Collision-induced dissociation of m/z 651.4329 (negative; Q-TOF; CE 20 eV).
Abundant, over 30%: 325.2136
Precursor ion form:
[2M-H]-
Calculate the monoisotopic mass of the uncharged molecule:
326.2206
Which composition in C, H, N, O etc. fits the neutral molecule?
C17H30N2O4
